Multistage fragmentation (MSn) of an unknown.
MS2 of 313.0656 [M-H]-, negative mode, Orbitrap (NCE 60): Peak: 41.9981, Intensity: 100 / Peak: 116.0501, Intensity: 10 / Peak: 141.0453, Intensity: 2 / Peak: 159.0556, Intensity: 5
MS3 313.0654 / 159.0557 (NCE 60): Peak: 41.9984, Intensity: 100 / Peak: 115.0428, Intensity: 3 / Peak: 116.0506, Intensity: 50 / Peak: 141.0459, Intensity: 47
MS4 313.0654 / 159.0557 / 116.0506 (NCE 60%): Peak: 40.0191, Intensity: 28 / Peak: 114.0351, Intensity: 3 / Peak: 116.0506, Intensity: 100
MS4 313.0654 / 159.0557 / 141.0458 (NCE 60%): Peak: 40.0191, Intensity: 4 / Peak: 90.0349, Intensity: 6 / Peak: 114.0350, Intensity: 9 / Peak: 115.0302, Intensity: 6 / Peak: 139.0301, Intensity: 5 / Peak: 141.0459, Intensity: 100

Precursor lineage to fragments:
C16H13N2O3S-, minus C7H6O2S gives C9H7N2O-, minus CHNO gives C8H6N-
C16H13N2O3S-, minus C7H6O2S gives C9H7N2O-, minus H2O gives C9H5N2-
{"formula": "C16H14N2O3S", "smiles": "O=C(O)CC(NC(=O)c1ccc2cc[nH]c2c1)c1cccs1", "name": "3-[(1H-indol-6-yl)formamido]-3-(thiophen-2-yl)propanoic acid"}
